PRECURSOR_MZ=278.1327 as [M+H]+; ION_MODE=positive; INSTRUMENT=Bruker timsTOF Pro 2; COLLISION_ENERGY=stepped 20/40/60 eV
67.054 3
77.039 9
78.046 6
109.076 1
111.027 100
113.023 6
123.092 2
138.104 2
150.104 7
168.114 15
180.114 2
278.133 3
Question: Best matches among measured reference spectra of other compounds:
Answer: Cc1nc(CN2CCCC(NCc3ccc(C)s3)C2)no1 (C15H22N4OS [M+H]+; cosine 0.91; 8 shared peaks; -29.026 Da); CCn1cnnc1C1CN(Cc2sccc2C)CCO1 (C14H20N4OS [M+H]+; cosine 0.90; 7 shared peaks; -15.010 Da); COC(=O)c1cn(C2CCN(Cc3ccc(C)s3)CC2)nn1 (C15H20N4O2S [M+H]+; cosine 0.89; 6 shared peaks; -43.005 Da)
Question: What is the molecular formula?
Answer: C14H19N3OS
Question: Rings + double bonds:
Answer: 7
Question: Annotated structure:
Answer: Cc1ccc(CNC2CCOC2c2nccn2C)s1
Question: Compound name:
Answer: (2S,3S)-2-(1-methyl-1H-imidazol-2-yl)-N-[(5-methylthiophen-2-yl)methyl]oxolan-3-amine
